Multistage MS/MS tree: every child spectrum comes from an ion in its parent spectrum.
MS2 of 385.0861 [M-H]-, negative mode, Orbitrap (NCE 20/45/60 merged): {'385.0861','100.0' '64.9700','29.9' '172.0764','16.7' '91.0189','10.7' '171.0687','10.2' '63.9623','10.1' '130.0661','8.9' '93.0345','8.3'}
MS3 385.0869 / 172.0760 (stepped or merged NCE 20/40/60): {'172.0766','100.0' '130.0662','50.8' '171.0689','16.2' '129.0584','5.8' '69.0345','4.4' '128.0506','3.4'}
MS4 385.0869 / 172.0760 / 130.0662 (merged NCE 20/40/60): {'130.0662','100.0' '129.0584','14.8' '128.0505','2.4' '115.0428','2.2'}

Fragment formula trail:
C19H17N2O5S-, minus C8H7NO4S gives C11H10NO-, minus C2H2O gives C9H8N-
1. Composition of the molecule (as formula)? C19H18N2O5S
2. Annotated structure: Cc1noc(C)c1-c1ccc(S(=O)(=O)NCc2ccc3c(c2)OCO3)cc1
3. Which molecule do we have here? N-[(2H-1,3-BENZODIOXOL-5-YL)METHYL]-4-(3,5-DIMETHYL-1,2-OXAZOL-4-YL)BENZENE-1-SULFONAMIDE
